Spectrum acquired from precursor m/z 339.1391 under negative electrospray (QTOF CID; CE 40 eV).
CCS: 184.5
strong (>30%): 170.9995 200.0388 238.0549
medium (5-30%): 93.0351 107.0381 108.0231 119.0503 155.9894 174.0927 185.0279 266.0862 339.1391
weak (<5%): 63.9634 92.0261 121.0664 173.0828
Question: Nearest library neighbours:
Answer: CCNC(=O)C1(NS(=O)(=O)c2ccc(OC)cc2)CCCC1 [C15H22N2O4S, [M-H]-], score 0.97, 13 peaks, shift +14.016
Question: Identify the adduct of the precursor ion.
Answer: [M-H]-
Question: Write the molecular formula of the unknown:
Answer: C16H24N2O4S
Question: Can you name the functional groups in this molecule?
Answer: amide; sulfonamide; benzene ring
Question: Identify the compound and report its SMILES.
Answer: CCNC(=O)C1(NS(=O)(=O)c2ccc(OCC)cc2)CCCC1
Question: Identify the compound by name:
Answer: 1-(4-ethoxybenzenesulfonamido)-N-ethylcyclopentane-1-carboxamide
